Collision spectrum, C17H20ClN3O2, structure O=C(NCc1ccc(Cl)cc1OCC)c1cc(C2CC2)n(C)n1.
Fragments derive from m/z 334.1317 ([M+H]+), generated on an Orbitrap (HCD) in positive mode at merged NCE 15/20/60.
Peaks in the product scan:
334.1310 3 C17H21ClN3O2+
317.1051 5 C17H18ClN2O2+
178.0975 7 C9H12N3O+
169.0414 100 C9H10ClO+
167.0816 6
141.0464 4 C8H10Cl+
141.0101 24 C7H6ClO+
134.0725 5
125.0151 30 C7H6Cl+
113.0150 4 C6H6Cl+
105.0696 12 C8H9+
95.0489 6
